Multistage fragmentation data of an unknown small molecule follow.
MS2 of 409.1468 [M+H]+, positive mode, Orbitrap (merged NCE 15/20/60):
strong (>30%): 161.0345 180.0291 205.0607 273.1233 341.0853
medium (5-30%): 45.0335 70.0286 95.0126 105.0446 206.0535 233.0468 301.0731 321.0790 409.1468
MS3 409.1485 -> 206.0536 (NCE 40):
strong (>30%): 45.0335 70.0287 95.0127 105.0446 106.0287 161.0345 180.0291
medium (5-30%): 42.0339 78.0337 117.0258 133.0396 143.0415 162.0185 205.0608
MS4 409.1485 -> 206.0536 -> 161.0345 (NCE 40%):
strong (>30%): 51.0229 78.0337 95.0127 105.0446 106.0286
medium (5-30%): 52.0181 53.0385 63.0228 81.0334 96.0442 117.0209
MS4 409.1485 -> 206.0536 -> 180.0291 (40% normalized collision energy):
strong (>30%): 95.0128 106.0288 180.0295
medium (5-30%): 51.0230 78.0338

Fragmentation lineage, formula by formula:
C19H20F3N4O3+ -(C12H13NO2)-> C7H7F3N3O+
Which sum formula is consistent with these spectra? C19H19F3N4O3. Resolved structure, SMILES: C(F)(F)(F)c1ccn(CCN(C(=O)c2cc(-c3ccco3)on2)C2CCCC2)n1.
